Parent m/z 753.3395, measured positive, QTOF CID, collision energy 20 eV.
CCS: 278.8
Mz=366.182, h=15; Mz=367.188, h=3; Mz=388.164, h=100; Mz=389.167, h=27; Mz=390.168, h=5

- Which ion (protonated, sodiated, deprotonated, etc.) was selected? [2M+Na]+
- Give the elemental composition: C21H23N3O3
